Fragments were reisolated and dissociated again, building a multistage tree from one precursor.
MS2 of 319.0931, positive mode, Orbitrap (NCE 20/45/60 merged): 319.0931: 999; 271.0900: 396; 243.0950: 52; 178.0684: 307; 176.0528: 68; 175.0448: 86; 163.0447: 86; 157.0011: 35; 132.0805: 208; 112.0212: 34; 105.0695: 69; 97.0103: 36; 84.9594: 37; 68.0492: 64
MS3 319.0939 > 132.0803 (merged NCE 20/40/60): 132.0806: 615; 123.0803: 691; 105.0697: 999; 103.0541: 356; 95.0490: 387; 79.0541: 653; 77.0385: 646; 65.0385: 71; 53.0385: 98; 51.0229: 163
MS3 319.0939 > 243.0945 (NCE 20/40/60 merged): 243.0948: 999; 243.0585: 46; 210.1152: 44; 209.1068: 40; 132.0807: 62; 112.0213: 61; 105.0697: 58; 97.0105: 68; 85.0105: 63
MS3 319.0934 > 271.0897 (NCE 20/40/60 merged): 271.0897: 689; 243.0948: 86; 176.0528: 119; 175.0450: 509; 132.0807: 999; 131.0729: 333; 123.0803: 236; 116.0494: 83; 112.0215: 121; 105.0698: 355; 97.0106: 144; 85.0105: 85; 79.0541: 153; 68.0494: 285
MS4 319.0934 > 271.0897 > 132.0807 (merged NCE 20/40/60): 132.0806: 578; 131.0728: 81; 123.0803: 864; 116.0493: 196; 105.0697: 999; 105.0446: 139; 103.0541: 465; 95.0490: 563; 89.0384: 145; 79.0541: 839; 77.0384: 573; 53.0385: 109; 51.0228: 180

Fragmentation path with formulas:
C16H19N2OS2+ -(C2H4OS)-> C14H15N2S+
C16H19N2OS2+ -(CH4S)-> C15H15N2OS+
Question: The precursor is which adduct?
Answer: [M+H]+
Question: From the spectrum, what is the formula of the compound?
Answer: C16H18N2OS2
Question: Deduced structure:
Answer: S(C)c1nc2c(c(=O)n1-c1cc(C)cc(C)c1)SC(C)C2
